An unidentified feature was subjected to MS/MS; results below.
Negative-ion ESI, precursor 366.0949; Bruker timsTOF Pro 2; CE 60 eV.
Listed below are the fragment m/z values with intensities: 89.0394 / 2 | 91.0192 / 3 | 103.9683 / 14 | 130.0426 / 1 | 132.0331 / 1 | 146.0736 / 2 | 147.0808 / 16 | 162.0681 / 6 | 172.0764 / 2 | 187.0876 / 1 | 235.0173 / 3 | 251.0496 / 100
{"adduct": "[M-H]-", "formula": "C16H21N3O3S2", "smiles": "CC1(C)Cc2cccc(S(=O)(=O)Nc3nnc(C(C)(C)C)s3)c2O1"}
